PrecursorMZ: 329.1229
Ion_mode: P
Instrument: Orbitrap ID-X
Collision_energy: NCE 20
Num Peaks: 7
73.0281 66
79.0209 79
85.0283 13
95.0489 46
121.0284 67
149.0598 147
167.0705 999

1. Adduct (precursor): [M+H]+
2. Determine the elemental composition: C15H20O8
3. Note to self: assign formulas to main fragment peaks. 167.0705 C9H11O3+; 149.0598 C9H9O2+; 121.0284 C7H5O2+; 95.0489 C6H7O+; 73.0281 C3H5O2+
4. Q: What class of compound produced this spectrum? Fatty acyl glycosides
5. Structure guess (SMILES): O=C(CCOC1OC(CO)C(O)C(O)C1O)c1ccc(O)cc1
6. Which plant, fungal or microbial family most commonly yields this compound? Pinaceae
